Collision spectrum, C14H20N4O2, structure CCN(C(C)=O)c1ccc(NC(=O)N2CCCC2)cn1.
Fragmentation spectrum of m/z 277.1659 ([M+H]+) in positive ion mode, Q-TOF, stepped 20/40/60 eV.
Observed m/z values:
72.081 9
119.024 18
135.043 17
136.051 54
164.083 81
206.093 100
235.156 10
277.167 45
CCS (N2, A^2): 167.4
